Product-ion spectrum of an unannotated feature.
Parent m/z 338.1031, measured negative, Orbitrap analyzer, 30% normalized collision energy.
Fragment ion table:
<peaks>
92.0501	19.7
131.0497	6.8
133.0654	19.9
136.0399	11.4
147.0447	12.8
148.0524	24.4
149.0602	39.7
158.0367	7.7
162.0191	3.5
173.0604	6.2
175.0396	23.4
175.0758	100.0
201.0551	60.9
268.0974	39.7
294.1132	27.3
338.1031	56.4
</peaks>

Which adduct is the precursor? [M-H]-
Assigned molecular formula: C19H17NO5
Resolved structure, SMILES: O=C(O)c1ccc(NC(=O)C2CC2c2ccc3c(c2)OCCO3)cc1
